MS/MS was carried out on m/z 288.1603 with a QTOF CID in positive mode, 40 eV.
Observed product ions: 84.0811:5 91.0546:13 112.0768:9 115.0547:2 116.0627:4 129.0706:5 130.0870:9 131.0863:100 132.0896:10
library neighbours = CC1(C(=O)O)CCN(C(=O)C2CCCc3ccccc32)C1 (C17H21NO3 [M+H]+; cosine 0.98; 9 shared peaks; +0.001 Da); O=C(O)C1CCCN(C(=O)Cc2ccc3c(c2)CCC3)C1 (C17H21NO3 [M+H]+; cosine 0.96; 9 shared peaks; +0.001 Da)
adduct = [M+H]+
formula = C17H21NO3
precursor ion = C17H22NO3+
diagnostic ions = 91.0546 = benzyl/tropylium, 84.0811 = tetrahydropyridinium (piperidine type)
smiles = O=C(O)C1CCN(C(=O)C2CCCc3ccccc32)CC1
